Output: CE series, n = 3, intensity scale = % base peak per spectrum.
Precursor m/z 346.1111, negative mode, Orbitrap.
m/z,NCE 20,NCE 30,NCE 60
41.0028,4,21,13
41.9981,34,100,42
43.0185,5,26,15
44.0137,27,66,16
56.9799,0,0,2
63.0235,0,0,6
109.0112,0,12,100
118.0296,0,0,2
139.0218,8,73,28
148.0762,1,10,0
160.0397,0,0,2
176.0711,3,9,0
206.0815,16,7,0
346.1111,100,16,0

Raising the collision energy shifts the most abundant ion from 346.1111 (C18H20NO4S-) to 109.0112 (C6H5S-).
1. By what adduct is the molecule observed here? [M-H]-
2. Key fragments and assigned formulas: 206.0815 C11H12NO3-, 148.0762 C9H10NO-, 139.0218 C7H7OS-, 109.0112 C6H5S-, 44.0137 CH2NO-, 43.0185 C2H3O-, 41.9981 CNO-, 41.0028 C2HO-
3. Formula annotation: C18H21NO4S
4. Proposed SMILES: COc1ccc(C(CCO)NC(=O)c2cc3c(s2)CCOC3)cc1
